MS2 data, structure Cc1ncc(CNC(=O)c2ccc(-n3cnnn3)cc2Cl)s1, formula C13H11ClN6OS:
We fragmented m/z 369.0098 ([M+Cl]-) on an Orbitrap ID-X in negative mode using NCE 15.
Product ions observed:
151.0064 118
323.0372 238
333.0334 999 C13H10ClN6OS-
